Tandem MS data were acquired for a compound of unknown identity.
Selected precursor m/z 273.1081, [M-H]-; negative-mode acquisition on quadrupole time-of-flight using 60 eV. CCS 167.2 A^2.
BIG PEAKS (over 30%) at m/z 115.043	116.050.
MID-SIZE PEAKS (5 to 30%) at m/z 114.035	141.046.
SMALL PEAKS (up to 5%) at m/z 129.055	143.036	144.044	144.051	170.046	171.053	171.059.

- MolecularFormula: C15H18N2OS
- What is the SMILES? CC1(C)CN(C(=O)c2ccc3[nH]ccc3c2)CCS1
